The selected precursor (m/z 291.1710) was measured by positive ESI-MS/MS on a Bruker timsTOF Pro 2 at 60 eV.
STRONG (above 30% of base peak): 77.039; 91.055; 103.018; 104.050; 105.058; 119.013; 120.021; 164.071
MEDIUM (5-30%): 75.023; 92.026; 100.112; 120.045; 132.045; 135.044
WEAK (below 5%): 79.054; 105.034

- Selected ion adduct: [M+H]+
- What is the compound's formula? C16H22N2O3
- Which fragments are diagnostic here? 77.039 = phenyl
- Name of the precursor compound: methyl 4-{[2-(azepan-1-yl)-2-oxoethyl]amino}benzoate
- Can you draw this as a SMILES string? COC(=O)c1ccc(NCC(=O)N2CCCCCC2)cc1
